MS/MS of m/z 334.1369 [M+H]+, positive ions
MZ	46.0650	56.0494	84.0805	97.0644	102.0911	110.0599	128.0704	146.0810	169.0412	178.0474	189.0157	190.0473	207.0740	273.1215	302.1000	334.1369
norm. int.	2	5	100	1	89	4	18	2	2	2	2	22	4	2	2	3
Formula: C14H18F3N3O3
Smiles: O=C(NCc1cccnc1OCC(F)(F)F)N1CCCC(O)C1
Instrument: Orbitrap ID-X
Collision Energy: NCE 30
